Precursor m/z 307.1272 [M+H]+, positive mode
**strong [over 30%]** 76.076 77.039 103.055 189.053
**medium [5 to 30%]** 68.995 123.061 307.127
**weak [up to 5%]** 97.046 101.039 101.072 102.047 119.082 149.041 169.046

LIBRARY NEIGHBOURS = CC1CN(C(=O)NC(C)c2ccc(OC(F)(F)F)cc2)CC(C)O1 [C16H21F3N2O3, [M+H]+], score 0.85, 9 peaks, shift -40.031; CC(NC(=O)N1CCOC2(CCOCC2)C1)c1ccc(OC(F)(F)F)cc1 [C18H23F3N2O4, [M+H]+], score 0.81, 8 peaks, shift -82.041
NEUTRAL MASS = 306.1191
CANDIDATE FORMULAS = C13H17F3N2O3 (+2.6 ppm), C11H22N4O2S2 (+4.9 ppm), C15H18N2O5 (-5.4 ppm), C8H18ClF3N6O (+5.4 ppm), C16H16F2N2O2 (+6.3 ppm); 40 CHNOPSFCl formulas within 10 ppm
FORMULA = C13H17F3N2O3
DIAGNOSTIC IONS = 77.039 = phenyl
SMILES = CC(NC(=O)N(C)CCO)c1ccc(OC(F)(F)F)cc1
INSTRUMENT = Bruker timsTOF Pro 2
COLLISION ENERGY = 20/40/60 eV combined
CCS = 170.6
